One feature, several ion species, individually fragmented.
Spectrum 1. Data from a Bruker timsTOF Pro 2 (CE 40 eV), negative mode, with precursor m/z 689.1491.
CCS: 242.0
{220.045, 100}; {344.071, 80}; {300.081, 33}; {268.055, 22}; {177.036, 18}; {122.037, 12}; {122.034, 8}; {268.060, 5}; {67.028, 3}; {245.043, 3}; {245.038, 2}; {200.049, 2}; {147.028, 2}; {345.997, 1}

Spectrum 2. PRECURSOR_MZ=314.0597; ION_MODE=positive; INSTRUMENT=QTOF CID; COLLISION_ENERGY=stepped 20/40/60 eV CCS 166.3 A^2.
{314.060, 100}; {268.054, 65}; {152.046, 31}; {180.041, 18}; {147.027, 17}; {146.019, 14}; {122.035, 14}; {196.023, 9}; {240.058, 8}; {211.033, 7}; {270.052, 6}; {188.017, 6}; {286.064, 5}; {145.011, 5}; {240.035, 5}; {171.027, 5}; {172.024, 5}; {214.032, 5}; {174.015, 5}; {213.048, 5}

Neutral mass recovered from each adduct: 345.0782 from 689.1491 as [2M-H]-; 345.0786 from 314.0597 as [M+H-CH3OH]+.
Q: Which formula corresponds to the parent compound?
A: C16H15N3O4S
Q: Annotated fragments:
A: from the [M+H-CH3OH]+ precursor, 268.054 C14H10N3OS+; 152.046 C6H6N3O2+; 147.027 C9H7S+; 146.019 C9H6S+; 122.035 C5H4N3O+
Q: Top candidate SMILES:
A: COCc1c(C(=O)Nc2ccn(CC(=O)O)n2)sc2ccccc12
